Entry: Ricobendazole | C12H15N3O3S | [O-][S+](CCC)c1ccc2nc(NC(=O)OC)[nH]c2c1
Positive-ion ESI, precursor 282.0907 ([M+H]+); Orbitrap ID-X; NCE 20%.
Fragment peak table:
strong (>30%): 240.043
medium (5-30%): 162.973 180.984 208.017 239.036 282.091
weak (<5%): 191.068 222.033
